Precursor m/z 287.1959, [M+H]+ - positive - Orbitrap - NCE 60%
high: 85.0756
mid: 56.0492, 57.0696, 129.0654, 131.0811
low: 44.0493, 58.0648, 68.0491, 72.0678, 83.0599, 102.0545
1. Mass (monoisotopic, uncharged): 286.1893
2. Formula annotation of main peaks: 131.0811 C5H11N2O2+; 129.0654 C5H9N2O2+; 85.0756 C4H9N2+; 57.0696 C4H9+; 56.0492 C3H6N+
3. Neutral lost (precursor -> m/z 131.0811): C9H16O2
4. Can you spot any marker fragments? 57.0696 = butyl cation
5. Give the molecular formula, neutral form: C14H26N2O4
6. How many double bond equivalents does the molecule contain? 3
7. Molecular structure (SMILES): CC(C)(C)OC(=O)C1CN(C(=O)OC(C)(C)C)CCN1
